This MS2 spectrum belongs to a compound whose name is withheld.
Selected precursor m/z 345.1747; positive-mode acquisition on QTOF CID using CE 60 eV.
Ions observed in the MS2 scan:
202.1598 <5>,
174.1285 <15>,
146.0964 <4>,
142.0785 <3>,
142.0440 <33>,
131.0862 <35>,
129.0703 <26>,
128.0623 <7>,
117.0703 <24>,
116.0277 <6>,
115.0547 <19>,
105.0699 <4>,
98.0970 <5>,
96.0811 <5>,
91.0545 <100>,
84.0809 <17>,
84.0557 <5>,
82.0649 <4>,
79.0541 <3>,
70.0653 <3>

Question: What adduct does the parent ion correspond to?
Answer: [M+H]+
Question: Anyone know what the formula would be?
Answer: C18H24N4OS
Question: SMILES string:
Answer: CC(Sc1nncn1C)C(=O)N1CCCCC1Cc1ccccc1
